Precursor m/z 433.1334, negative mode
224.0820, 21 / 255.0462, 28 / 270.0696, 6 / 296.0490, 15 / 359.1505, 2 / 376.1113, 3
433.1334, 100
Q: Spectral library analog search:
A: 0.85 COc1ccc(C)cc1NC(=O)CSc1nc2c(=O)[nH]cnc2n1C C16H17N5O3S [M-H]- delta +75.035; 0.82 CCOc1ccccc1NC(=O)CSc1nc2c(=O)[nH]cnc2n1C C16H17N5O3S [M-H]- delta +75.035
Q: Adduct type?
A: [M-H]-
Q: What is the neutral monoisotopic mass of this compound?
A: 434.1413
Q: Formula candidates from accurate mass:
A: C23H22N4O3S (-1.3 ppm), C17H27ClF4N2O2S (-2.6 ppm), C19H31Cl2F3OS (-4.1 ppm), C14H29F2N4O3PS2 (+4.6 ppm), C12H25ClF2N8O3S (-4.6 ppm); 113 CHNOPSFCl formulas within 5 ppm
Q: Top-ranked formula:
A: C23H22N4O3S
Q: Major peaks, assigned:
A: 296.0490 C15H10N3O2S-, 270.0696 C14H12N3OS-, 224.0820 C13H10N3O-
Q: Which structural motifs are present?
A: amide; methoxy; thioether; benzene ring; pyrimidine
Q: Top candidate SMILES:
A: COc1ccccc1CNC(=O)CSc1nc2c(-c3ccccc3)c[nH]c2c(=O)n1C
Q: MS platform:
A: Orbitrap ID-X
Q: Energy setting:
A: NCE 20%
